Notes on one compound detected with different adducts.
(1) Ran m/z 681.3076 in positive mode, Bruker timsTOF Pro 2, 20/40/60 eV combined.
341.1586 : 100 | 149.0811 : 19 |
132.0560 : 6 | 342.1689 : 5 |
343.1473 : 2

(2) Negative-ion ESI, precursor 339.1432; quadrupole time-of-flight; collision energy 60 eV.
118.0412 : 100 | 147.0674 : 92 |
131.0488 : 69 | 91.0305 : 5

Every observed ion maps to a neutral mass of 340.1502 from 681.3076 as [2M+H]+; 340.1505 from 339.1432 as [M-H]-.
FORMULA: C16H19F3N4O
FRAGMENTS: from the [2M+H]+ precursor, 341.1586 C16H20F3N4O+; 149.0811 C7H9N4+; 132.0560 C7H6N3+
SMILES: C(C(=O)NCc1nc2cccnc2[nH]1)C1CCC(C(F)(F)F)CC1
